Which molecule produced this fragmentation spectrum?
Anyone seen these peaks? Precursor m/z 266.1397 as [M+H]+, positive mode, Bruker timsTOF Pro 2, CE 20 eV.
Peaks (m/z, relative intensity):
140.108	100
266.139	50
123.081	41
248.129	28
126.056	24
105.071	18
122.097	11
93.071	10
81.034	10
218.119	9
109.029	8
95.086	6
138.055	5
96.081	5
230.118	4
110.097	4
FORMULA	C14H19NO4
SMILES	O=C(Cc1ccoc1)NC1CC(O)C12CCOCC2
NAME	2-(furan-3-yl)-N-[(1R,3R)-3-hydroxy-7-oxaspiro[3.5]nonan-1-yl]acetamide
